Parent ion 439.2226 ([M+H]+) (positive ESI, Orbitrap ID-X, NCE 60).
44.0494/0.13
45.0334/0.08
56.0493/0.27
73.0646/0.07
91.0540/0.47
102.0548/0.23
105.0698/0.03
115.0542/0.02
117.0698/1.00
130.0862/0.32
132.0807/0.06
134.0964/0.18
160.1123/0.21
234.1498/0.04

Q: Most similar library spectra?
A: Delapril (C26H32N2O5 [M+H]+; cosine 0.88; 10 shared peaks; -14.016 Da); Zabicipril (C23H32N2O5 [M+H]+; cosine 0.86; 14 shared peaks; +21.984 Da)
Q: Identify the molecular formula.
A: C25H30N2O5
Q: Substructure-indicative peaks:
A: 91.0540 = benzyl/tropylium
Q: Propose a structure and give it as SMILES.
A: CCOC(=O)C(CCc1ccccc1)NC(C)C(=O)N1Cc2ccccc2CC1C(=O)O
Q: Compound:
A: quinapril
